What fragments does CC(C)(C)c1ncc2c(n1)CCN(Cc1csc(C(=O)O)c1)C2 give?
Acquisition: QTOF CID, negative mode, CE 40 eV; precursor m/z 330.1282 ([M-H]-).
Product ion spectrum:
82.996 4 C4H3S-
97.012 7 C5H5S-
124.022 7 C6H6NS-
135.092 7 C8H11N2-
161.108 100 C10H13N2-
163.124 2 C10H15N2-
173.108 4 C11H13N2-
175.124 2 C11H15N2-
188.119 11 C11H14N3-
190.135 2 C11H16N3-
286.140 53 C16H20N3S-
